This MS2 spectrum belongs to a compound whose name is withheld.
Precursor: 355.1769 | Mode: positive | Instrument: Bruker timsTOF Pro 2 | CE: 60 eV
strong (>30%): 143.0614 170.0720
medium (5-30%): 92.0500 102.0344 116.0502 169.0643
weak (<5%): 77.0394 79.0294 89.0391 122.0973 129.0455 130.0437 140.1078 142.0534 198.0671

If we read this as [M+H]+, the neutral should be 355.1769 - 1.0073 = 354.1696 Da.
Mass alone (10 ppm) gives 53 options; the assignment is C19H22N4O3, error +1.2 ppm, RDBE 11.
So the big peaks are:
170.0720 C10H8N3+, loss of C9H15NO3
169.0643 C12H9O+, loss of C7H14N4O2
143.0614 C9H7N2+, loss of C10H16N2O3
142.0534 C9H6N2+, loss of C10H17N2O3
116.0502 C8H6N+, loss of C11H17N3O3
102.0344 C7H4N+, loss of C12H19N3O3
92.0500 C6H6N+, loss of C13H17N3O3
The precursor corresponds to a C19H22N4O3 species with structure O=C(O)CCC1CCCCN1C(=O)c1cccc(Nc2cnccn2)c1.
